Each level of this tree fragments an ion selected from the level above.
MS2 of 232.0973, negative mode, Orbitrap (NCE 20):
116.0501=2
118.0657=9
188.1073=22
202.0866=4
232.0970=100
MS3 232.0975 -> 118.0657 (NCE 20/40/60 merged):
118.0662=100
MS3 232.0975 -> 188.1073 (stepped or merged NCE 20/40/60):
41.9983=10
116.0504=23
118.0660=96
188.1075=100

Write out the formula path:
C13H14NO3- -(C5H6O3)-> C8H8N-
C13H14NO3- -(CO2)-> C12H14NO-
ADDUCT	[M-H]-
FORMULA	C13H15NO3
SMILES	Cc1ccc(CN2CC(C(=O)O)CC2=O)cc1
